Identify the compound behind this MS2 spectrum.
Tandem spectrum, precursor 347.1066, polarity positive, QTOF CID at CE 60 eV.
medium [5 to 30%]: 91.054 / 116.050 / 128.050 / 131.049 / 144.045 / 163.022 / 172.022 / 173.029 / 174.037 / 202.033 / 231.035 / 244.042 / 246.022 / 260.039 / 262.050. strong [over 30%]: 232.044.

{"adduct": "[M+H]+", "formula": "C17H18N2O4S", "smiles": "CCNC(=O)COc1ccc(C=Cc2ncc(C(=O)OC)s2)cc1", "name": "methyl 2-(2-{4-[(ethylcarbamoyl)methoxy]phenyl}ethenyl)-1,3-thiazole-5-carboxylate"}
